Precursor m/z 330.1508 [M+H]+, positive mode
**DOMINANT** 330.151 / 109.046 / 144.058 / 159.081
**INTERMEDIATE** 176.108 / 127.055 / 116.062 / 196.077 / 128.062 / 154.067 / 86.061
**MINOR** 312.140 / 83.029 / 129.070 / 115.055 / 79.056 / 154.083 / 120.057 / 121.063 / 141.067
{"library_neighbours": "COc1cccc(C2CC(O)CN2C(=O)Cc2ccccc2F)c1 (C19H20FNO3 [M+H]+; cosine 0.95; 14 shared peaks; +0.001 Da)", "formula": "C19H20FNO3", "diagnostic_ions": "109.046 = fluorobenzyl", "smiles": "O=C(Cc1ccc(F)cc1)N1CC(O)CC1c1cccc(OC)c1", "name": "2-(4-fluorophenyl)-1-[4-hydroxy-2-(3-methoxyphenyl)pyrrolidin-1-yl]ethan-1-one", "instrument": "Bruker timsTOF Pro 2", "collision_energy": "20/40/60 eV combined", "ccs": "177.7"}
